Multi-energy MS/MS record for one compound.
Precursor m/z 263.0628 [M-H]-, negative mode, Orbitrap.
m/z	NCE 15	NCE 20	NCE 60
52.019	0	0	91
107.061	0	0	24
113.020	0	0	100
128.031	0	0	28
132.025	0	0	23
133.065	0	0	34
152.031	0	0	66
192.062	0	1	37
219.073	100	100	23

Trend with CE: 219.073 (C12H9F2N2-) dominant early, 113.020 (C6H3F2-) dominant late.
FORMULA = C13H10F2N2O2
SMILES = Fc1ccc(-n2nc(C(=O)O)c3c2CCC3)cc1F
